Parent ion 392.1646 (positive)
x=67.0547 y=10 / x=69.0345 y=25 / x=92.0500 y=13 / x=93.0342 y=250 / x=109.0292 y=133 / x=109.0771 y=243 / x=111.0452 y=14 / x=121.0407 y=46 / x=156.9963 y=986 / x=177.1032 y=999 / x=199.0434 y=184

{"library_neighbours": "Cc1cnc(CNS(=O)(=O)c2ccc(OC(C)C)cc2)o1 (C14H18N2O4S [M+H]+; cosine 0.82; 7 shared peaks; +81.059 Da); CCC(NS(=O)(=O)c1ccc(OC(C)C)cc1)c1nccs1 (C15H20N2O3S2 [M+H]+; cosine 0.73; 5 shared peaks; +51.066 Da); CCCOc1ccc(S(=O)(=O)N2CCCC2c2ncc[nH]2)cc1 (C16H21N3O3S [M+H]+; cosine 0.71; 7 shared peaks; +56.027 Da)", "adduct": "[M+H]+", "neutral_mass": "391.1566", "candidate_formulas": "C14H28F3N3O2S2 (-0.5 ppm), C13H24F3N3O7 (+1.8 ppm), C19H25N3O4S (+1.9 ppm), C14H23ClF5N5 (+2.8 ppm), C14H31FNO6PS (-5.2 ppm); 105 CHNOPSFCl formulas within 10 ppm", "formula": "C19H25N3O4S", "smiles": "S(=O)(=O)(NC1(c2noc(C3CC3)n2)CCCC1)c1ccc(OC(C)C)cc1", "instrument": "Bruker timsTOF Pro 2", "collision_energy": "40 eV", "ccs": "196.8"}
